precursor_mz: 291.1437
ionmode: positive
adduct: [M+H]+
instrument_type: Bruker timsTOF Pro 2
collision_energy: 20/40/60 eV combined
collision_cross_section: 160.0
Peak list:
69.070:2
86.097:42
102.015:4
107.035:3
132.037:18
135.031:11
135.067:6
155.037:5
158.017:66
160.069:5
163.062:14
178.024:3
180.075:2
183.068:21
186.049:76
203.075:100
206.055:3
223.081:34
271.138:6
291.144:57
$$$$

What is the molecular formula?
C12H17F3N4O
Give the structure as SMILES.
C(C)n1ncc(NC(=O)NC(C)C2CC2)c1C(F)(F)F
